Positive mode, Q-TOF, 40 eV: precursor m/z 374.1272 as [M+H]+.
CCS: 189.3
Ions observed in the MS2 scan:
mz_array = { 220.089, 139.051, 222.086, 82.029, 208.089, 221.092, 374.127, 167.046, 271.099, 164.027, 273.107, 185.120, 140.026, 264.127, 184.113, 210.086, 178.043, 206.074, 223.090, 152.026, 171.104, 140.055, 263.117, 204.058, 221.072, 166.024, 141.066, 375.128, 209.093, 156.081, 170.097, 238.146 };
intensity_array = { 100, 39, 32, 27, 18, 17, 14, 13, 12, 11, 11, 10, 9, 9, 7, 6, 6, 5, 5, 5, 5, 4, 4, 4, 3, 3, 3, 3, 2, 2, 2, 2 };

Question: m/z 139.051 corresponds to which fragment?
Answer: C6H7N2O2+
Question: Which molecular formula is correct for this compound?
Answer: C19H20ClN3O3
Question: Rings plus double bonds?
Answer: 11
Question: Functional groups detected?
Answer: amide, benzene ring, pyrimidine, aryl chloride
Question: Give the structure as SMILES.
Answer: Cn1c(=O)ccn(CC(=O)N2CC3(CCCC3)c3cccc(Cl)c32)c1=O
